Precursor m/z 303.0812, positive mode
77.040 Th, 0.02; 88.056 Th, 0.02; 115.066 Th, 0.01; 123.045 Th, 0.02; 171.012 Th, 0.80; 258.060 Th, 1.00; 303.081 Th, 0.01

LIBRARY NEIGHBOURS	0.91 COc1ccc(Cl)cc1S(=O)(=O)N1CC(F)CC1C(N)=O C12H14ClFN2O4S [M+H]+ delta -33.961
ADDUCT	[M+H]+
FORMULA	C12H15FN2O4S
PRECURSOR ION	C12H16FN2O4S+
SMILES	COc1ccccc1S(=O)(=O)N1CC(F)CC1C(N)=O
INSTRUMENT	Bruker timsTOF Pro 2
COLLISION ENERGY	20 eV
CCS	157.5
